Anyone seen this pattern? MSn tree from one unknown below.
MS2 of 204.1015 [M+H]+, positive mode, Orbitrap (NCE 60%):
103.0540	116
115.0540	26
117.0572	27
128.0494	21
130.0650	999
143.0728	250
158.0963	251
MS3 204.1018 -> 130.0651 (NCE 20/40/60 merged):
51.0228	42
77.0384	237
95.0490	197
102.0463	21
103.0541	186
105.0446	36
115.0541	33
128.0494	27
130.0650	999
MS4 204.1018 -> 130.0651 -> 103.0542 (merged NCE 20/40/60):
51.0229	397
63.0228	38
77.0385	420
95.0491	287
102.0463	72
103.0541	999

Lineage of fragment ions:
C12H14NO2+ -(C3H6O2)-> C9H8N+ -(CHN)-> C8H7+
1. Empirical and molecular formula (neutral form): C12H13NO2
2. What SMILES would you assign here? CCn1cc(CC(=O)O)c2ccccc21
